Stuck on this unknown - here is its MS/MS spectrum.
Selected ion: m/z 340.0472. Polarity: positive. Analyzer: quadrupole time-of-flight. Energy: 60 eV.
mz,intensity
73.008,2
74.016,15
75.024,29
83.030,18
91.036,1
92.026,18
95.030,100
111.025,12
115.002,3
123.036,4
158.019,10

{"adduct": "[M+H]+", "neutral_mass": "339.0388", "formula": "C12H12F3NO5S", "rdbe": "6", "smiles": "O=C(O)C1CCN(S(=O)(=O)c2ccccc2OC(F)(F)F)C1"}
